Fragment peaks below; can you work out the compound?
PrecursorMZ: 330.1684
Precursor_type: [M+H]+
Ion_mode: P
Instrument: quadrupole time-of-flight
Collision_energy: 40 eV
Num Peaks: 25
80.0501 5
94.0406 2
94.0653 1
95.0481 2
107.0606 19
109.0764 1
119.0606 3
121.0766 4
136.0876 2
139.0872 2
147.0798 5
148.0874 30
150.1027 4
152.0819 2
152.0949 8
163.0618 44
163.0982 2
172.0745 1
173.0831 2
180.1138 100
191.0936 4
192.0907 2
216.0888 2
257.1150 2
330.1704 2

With [M+H]+ as the ion type, we get M = 330.1684 - 1.0073 = 329.1611.
Taking C15H19N7O2 from the 38 candidates at 10 ppm (+3.3 ppm error, RDBE 10).
Subformula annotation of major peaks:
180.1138 C9H14N3O+, loss of C6H6N4O
163.0618 C7H7N4O+, loss of C8H13N3O
152.0949 C6H10N5+, loss of C9H10N2O2
150.1027 C8H12N3+, loss of C7H8N4O2
148.0874 C8H10N3+, loss of C7H10N4O2
121.0766 C7H9N2+, loss of C8H11N5O2
107.0606 C6H7N2+, loss of C9H13N5O2
Cleaved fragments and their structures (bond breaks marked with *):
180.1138 *CN(C)c1cc(C)nc(COC)n1
163.0618 *Cc1nnc2c(=O)n(C)ccn12
150.1027 *Cc1nc(C)cc(N(C)C*)n1
148.0874 *Cc1nc(C)cc(N(C)C*)n1
Formula C15H19N7O2 - structure COCc1nc(C)cc(N(C)Cc2nnc3c(=O)n(C)ccn23)n1.
